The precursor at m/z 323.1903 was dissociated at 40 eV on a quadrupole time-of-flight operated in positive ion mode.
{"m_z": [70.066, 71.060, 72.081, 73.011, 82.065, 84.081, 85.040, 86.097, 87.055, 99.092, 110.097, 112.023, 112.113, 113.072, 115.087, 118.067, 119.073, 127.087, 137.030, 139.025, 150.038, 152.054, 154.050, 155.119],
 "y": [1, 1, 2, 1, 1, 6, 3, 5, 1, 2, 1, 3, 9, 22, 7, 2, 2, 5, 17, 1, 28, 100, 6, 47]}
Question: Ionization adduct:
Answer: [M+H]+
Question: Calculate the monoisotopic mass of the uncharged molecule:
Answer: 322.1827
Question: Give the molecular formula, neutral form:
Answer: C16H26N4OS
Question: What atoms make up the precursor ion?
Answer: C16H27N4OS+
Question: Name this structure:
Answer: 1-[cyclopropyl(5-methyl-1,3-thiazol-2-yl)methyl]-3-{2-[cyclopropyl(ethyl)amino]ethyl}urea
Question: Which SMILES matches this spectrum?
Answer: Cc1cnc(C(NC(=O)NCCN(CC)C2CC2)C2CC2)s1
